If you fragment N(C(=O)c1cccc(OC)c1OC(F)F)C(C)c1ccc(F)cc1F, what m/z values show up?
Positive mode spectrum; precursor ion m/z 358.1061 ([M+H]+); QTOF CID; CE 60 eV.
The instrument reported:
s, 30-100%: 101.0397 / 121.0456 / 141.0520 / 151.0397 [C8H7O3+] | m, 5-30%: 108.0217 / 136.0164 / 75.0246 / 77.0399 / 93.0346 / 95.0299
CCS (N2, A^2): 175.4
